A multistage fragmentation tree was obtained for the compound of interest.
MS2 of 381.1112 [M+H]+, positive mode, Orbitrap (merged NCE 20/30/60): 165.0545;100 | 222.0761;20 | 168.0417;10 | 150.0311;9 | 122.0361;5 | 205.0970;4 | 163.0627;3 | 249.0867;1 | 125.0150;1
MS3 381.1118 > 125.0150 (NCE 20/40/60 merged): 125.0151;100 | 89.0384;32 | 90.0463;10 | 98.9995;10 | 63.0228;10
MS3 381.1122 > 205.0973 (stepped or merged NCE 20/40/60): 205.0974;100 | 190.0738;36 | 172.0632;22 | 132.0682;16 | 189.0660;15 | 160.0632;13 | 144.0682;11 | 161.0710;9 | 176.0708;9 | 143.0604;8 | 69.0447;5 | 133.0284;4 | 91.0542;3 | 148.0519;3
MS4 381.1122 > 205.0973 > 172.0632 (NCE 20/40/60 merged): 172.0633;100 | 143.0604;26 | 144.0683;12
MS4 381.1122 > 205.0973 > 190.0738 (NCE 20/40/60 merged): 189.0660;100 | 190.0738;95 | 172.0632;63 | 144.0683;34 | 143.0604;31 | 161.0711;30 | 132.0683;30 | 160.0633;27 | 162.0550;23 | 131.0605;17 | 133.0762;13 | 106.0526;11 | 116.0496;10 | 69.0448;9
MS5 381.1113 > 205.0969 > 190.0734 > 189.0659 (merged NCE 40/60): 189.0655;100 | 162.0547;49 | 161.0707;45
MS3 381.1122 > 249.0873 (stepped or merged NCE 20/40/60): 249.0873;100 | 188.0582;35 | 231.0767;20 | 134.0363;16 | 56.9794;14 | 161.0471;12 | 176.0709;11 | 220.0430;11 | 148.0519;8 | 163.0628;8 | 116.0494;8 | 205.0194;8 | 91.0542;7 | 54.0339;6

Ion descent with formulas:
C17H21N2O6S+ -(C6H8O4S)-> C11H13N2O2+ -(CH5O)-> C10H8N2O+
C17H21N2O6S+ -(C6H8O4S)-> C11H13N2O2+ -(CH3)-> C10H10N2O2+ -(H)-> C10H9N2O2+
C17H21N2O6S+ -(C5H8O2S)-> C12H13N2O4+
What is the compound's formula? C17H20N2O6S. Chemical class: Organic acids and derivatives > Carboxylic acids and derivatives > Amino acids, peptides, and analogues. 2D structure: COc1cccc(OC)c1C(=O)NC1C(=O)N2C1SC(C)(C)C2C(=O)O. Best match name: methicillin.
